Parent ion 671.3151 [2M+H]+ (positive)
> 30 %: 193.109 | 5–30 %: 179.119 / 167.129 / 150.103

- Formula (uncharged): C14H21N7OS
- Assigned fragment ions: 193.109 C9H13N4O+, 167.129 C8H15N4+, 150.103 C8H12N3+
- Anyone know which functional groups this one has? urea
- Name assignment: 3-(5-propyl-1,3,4-thiadiazol-2-yl)-1-({5H,6H,7H,8H,9H-[1,2,4]triazolo[4,3-a]azepin-3-yl}methyl)urea
- Structure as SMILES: c1(CNC(=O)Nc2nnc(CCC)s2)nnc2n1CCCCC2
- Instrument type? Bruker timsTOF Pro 2
- CE: 60 eV
- CCS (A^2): 262.4
